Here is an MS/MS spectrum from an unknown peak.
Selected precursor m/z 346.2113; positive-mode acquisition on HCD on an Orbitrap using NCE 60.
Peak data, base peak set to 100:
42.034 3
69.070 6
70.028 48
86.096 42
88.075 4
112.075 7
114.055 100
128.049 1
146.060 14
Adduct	[M+H]+
Formula	C19H27N3O3
Groups	amide; urea; benzene ring; piperidine; morpholine
Smiles	O=C(NC(Cc1ccccc1)C(=O)N1CCCCC1)N1CCOCC1
